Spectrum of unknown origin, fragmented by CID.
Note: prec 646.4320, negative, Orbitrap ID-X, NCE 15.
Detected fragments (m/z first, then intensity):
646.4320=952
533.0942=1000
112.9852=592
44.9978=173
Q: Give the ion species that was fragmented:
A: [M+HCOO]-
Q: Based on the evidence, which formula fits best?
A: C36H59NO6
Q: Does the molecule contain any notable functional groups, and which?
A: ester, alcohol, primary amine, steroid-type tetracycle
Q: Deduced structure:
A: C=C(C)C1CCC2(C(=O)OCC(N)(CO)CO)CCC3(C)C(CCC4C5(C)CCC(OC(C)=O)C(C)(C)C5CCC43C)C12
